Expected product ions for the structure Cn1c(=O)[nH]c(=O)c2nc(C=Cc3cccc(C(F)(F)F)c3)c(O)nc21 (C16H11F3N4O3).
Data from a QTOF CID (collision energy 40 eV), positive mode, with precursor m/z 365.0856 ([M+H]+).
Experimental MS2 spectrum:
LARGE, > 30 %: 191.031; 274.080; 294.085; 302.074; 308.071 [C16H9FN4O2+]; 345.080 [C16H11F2N4O3+]
MEDIUM, 5–30 %: 178.047; 190.047; 236.082; 245.053; 254.073; 277.073; 278.080; 279.088 [C15H11N4O2+]; 305.067 [C16H9N4O3+]; 316.078; 317.084 [C15H11F2N4O2+]; 327.070; 328.077 [C16H10F2N4O2+]; 344.073 [C16H10F2N4O3+]
